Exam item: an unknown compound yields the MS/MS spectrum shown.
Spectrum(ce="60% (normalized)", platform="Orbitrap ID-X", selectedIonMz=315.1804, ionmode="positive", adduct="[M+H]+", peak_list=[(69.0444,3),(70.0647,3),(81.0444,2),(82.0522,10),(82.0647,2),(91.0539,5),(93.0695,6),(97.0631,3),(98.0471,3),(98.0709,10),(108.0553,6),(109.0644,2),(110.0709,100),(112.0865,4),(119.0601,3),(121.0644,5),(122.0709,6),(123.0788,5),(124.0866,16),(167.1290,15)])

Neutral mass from [M+H]+: 315.1804 - 1.0073 = 314.1731 Da.
Candidate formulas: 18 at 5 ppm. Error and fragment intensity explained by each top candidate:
C12H23ClN8 -0.9 ppm, 95%
C10H19FN10O +1.2 ppm, 100%
C17H22N4O2 -3.7 ppm, 100%
C15H21F3N4 +4.1 ppm, 95%
C13H18N10 +4.9 ppm, 95%
Tied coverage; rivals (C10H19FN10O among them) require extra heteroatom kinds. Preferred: C17H22N4O2, -3.7 ppm, RDBE 9.
The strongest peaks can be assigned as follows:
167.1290 C8H15N4+, loss of C9H8O2
124.0866 C6H10N3+, loss of C11H13NO2
122.0709 C6H8N3+, loss of C11H15NO2
110.0709 C5H8N3+, loss of C12H15NO2
108.0553 C5H6N3+, loss of C12H17NO2
98.0709 C4H8N3+, loss of C13H15NO2
82.0522 C4H6N2+, loss of C13H17N2O2
Cleavage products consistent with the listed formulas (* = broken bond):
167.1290 *N1CCN(c2nccn2C)CC1
98.0709 *N(*)c1nccn1C
82.0522 *c1nccn1C
Formula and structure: C17H22N4O2; Cc1ccc(OCC(=O)N2CCN(c3nccn3C)CC2)cc1
